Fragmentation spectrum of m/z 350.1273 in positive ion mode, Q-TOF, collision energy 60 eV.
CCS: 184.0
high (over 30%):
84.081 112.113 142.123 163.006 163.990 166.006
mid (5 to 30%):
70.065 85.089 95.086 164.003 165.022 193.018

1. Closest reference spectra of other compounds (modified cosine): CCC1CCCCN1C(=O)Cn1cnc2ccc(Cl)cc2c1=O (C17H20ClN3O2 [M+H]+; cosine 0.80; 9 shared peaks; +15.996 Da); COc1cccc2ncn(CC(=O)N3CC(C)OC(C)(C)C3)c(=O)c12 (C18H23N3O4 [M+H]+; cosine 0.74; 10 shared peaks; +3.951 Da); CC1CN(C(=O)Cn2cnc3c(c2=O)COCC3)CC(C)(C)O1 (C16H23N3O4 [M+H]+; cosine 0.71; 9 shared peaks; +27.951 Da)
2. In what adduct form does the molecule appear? [M+H]+
3. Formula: C17H20ClN3O3
4. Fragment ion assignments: 163.990 C8H3ClNO+, 163.006 C8H4ClN2+, 142.123 C8H16NO+, 112.113 C7H14N+, 84.081 C5H10N+
5. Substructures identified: amide; benzene ring; morpholine; pyrimidine; aryl chloride
6. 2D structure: CC1CN(C(=O)Cn2cnc3c(Cl)cccc3c2=O)CC(C)(C)O1
